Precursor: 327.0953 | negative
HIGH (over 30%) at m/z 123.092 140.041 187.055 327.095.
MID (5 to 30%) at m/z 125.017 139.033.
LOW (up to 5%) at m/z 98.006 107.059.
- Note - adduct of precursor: [M-H]-
- MolecularFormula: C13H20N4O2S2
- Elemental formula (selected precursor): C13H19N4O2S2-
- Fragment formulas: 187.055 C7H11N2O2S-; 140.041 C6H8N2S-; 123.092 C7H11N2-
- Structural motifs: sulfonamide, imidazole, thiazole
- Enter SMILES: CC(C)Cn1cnc(S(=O)(=O)Nc2ncc(C(C)C)s2)c1
- Which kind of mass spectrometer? Bruker timsTOF Pro 2
- Collision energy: 20/40/60 eV combined
- CCS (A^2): 263.3
